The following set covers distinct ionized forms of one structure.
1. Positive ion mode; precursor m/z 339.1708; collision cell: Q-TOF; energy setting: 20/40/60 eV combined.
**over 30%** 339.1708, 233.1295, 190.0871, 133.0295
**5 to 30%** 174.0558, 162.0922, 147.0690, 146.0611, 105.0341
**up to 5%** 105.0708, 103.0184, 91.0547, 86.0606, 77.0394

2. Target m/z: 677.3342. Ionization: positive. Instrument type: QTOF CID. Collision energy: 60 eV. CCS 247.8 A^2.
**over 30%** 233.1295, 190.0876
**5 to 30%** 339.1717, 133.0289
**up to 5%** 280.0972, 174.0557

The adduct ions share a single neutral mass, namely 338.1635 from 339.1708 as [M+H]+; 338.1635 from 677.3342 as [2M+H]+.
Neutral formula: C20H22N2O3. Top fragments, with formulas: from the [2M+H]+ precursor, 339.1717 C20H23N2O3+; 233.1295 C13H17N2O2+; 190.0876 C11H12NO2+; 133.0289 C8H5O2+. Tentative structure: CCN(C)C(=O)c1cccc(C(=O)N2CCOc3ccccc3C2)c1.
